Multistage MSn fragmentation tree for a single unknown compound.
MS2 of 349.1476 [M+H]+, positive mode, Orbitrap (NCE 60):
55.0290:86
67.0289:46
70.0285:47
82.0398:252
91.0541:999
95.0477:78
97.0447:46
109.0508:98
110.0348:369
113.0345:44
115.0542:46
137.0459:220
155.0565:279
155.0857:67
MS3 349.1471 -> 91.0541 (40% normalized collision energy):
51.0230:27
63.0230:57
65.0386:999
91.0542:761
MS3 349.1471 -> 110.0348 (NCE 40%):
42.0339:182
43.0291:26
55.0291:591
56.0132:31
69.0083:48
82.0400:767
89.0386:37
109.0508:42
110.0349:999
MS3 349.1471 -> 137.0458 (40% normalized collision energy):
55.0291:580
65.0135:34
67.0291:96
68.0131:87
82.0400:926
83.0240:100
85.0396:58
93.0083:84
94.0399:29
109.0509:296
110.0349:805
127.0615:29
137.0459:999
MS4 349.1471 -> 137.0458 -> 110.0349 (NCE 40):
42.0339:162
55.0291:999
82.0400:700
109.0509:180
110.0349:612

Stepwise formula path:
C17H19F2N4O2+ -(C10H12F2N4O2)-> C7H7+
C17H19F2N4O2+ -(C13H15F2NO)-> C4H4N3O+
C17H19F2N4O2+ -(C12H14F2O)-> C5H5N4O+ -(CHN)-> C4H4N3O+
- what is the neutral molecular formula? C17H18F2N4O2
- Which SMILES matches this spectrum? O=C(NO)c1cnc(NC2(c3ccccc3)CCC(F)(F)CC2)nc1
